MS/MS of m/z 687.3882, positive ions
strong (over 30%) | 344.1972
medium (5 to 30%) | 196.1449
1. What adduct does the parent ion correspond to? [2M+H]+
2. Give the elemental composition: C19H25N3O3
3. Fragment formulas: 344.1972 C19H26N3O3+; 196.1449 C10H18N3O+
4. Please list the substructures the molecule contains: amide; phenol; alcohol; benzene ring; imidazole
5. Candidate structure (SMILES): C1Cc2c(nc(C)n2CCO)CC1NC(=O)c1cc(C)cc(C)c1O
6. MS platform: Bruker timsTOF Pro 2
7. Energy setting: 40 eV
8. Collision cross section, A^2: 250.8
